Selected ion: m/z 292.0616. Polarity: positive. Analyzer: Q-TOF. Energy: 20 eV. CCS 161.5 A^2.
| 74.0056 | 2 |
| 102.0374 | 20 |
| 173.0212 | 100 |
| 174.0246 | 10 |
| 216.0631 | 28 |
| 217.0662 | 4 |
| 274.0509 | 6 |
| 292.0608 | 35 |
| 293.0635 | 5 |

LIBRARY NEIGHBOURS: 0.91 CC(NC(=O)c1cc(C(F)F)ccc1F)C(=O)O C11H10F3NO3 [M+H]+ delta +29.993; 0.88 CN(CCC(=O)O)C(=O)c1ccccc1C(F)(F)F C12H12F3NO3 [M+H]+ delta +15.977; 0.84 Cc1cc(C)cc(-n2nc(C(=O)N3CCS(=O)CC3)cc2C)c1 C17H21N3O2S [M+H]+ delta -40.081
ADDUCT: [M+H]+
CANDIDATE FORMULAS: C12H12F3NO2S (+0.8 ppm), C7H16ClFN3O4P (-2.7 ppm), C7H15FNO8P (+8.2 ppm); 48 CHNOPSFCl formulas within 10 ppm
FORMULA: C12H12F3NO2S
PRECURSOR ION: C12H13F3NO2S+
FRAGMENTS: 216.0631 C10H9F3NO+; 173.0212 C8H4F3O+; 102.0374 C4H8NS+
RDBE: 6
SMILES: N1(C(=O)c2ccc(C(F)(F)F)cc2)CCS(=O)CC1
NAME: 4-[4-(trifluoromethyl)benzoyl]-1lambda4-thiomorpholin-1-one
